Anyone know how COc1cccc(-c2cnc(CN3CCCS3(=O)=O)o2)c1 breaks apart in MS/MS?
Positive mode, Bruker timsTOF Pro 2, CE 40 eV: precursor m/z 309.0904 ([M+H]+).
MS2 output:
WEAK (≤ 5 %): 103.0546,135.0448
MEDIUM (5–30 %): 105.0707,118.0421,188.0714 [C11H10NO2+]
STRONG (> 30 %): 133.0657
